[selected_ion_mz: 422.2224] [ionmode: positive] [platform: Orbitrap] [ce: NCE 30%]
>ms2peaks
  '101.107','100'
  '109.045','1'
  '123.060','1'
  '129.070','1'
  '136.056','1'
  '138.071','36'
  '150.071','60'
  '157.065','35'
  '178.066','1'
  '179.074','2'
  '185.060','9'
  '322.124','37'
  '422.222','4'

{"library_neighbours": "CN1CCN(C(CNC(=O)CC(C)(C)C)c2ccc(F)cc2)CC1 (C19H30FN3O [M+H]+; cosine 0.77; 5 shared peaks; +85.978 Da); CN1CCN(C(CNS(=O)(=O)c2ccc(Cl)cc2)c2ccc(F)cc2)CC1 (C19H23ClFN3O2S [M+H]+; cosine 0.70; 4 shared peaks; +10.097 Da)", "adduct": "[M+H]+", "formula": "C25H28FN3O2", "fragments": "322.124 C20H17FNO2+; 150.071 C9H9FN+; 101.107 C5H13N2+", "smiles": "O(CC(=O)NCC(c1ccc(F)cc1)N1CCN(C)CC1)c1ccc2ccccc2c1"}
